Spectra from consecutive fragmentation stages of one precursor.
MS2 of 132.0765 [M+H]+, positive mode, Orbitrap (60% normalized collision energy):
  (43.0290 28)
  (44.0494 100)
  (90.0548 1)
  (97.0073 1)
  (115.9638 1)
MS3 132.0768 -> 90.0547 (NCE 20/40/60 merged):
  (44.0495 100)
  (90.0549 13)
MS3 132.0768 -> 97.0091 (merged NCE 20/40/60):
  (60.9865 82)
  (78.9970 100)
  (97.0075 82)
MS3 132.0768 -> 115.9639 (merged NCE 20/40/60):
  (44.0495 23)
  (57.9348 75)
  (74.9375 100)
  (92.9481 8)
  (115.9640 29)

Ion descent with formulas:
C4H10N3O2+ -(CH2N2)-> C3H8NO2+
1. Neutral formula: C4H9N3O2
2. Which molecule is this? creatine
3. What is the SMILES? CN(CC(=O)O)C(=N)N
